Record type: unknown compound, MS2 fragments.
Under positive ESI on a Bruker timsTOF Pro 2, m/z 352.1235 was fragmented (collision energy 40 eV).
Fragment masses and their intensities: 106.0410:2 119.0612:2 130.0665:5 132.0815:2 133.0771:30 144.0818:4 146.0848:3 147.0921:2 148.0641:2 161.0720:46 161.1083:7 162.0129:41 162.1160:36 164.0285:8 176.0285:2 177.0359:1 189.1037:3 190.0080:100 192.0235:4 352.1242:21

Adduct [M+H]+ -> M = 352.1235 - 1.0073 = 351.1162 Da
We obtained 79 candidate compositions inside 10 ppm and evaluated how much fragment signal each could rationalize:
C13H20F2N3O4P +0.8 ppm, 100%
C15H18FN5O2S -0.9 ppm, 100%
C18H23ClNO2P +2.1 ppm, 100%
C12H16F3N5O4 +2.2 ppm, 100%
C18H17N5OS +2.4 ppm, 100%
Equally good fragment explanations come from C18H17N5OS and C12H16F3N5O4. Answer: C18H17N5OS, with +2.4 ppm error and RDBE 13.
Fragment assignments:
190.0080 C8H4N3OS+, loss of C10H14N2
164.0285 C7H6N3S+, loss of C11H12N2O
162.1160 C10H14N2+, loss of C8H4N3OS
162.0129 C7H4N3S+, loss of C11H14N2O
161.1083 C10H13N2+, loss of C8H5N3OS
161.0720 C9H9N2O+, loss of C9H9N3S
133.0771 C8H9N2+, loss of C10H9N3OS
Which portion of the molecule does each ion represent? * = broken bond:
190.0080 *C(=O)c1cnc(-c2ncccn2)s1
164.0285 *c1cnc(-c2ncccn2)s1
162.1160 *N1CCCN(C)c2ccccc21
162.0129 *c1cnc(-c2ncccn2)s1
With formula C18H17N5OS, the structure that explains the spectrum is CN1CCCN(C(=O)c2cnc(-c3ncccn3)s2)c2ccccc21.
